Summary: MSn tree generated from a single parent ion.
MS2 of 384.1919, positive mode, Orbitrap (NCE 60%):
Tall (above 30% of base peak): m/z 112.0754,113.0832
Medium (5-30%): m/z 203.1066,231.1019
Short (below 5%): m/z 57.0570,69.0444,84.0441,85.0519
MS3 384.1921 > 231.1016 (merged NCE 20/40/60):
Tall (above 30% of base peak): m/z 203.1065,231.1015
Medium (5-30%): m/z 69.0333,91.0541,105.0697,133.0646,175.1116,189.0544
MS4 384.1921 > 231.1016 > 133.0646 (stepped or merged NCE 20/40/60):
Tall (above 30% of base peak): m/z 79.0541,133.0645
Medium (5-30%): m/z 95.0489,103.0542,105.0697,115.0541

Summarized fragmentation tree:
C21H26N3O4+ -(C7H11N3O)-> C14H15O3+ -(C5H6O2)-> C9H9O+
Question: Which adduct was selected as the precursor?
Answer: [M+H]+
Question: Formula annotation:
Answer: C21H25N3O4
Question: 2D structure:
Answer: c1cncn1CCCNC(=O)C(C)Oc1ccc2c(CCC)cc(=O)oc2c1
